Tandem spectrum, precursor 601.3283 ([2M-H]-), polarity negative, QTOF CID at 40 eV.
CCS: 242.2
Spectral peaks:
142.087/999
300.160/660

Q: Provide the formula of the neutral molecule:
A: C18H23NO3
Q: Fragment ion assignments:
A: 300.160 C18H22NO3-; 142.087 C7H12NO2-
Q: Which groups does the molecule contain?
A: carboxylic acid; amide; benzene ring; piperidine
Q: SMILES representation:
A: CC1CCC(C(=O)O)CN1C(=O)Cc1ccc2c(c1)CCC2
